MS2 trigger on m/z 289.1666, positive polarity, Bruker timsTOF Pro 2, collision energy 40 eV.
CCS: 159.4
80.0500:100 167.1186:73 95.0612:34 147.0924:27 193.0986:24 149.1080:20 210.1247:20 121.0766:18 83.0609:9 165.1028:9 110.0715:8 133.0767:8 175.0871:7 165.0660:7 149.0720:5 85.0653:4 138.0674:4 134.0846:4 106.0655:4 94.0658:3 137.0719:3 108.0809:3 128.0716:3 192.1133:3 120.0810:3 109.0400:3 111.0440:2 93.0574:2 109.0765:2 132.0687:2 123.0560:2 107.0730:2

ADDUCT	[M+H]+
CANDIDATE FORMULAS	C8H20N10S (0.0 ppm), C15H20N4O2 (+2.4 ppm), C14H24O6 (+7.1 ppm); 15 CHNOPSFCl formulas within 10 ppm
FORMULA	C15H20N4O2
PRECURSOR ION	C15H21N4O2+
FRAGMENTS	210.1247 C10H16N3O2+; 193.0986 C10H13N2O2+; 167.1186 C9H15N2O+; 149.1080 C9H13N2+; 147.0924 C9H11N2+; 121.0766 C7H9N2+; 95.0612 C5H7N2+; 80.0500 C5H6N+
NAME	(2R,3R)-2-(1-methyl-1H-pyrazol-5-yl)-N-[(1H-pyrrol-2-yl)methyl]oxane-3-carboxamide
SMILES	Cn1nccc1C1OCCCC1C(=O)NCc1ccc[nH]1
